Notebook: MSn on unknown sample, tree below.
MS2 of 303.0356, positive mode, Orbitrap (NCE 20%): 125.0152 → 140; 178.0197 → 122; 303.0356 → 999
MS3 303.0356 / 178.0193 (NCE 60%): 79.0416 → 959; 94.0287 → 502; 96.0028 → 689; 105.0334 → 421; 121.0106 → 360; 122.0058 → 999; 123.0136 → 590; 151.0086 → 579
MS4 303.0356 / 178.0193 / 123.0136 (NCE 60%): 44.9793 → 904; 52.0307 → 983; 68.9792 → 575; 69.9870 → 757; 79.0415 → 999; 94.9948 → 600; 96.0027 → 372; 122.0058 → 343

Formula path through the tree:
C15H12ClN2OS+, minus C7H6Cl gives C8H6N2OS+, minus C2HNO gives C6H5NS+
- Which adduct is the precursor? [M+H]+
- Give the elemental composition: C15H11ClN2OS
- Structure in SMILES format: Clc1cccc(CSc2ccc(-c3ccco3)nn2)c1
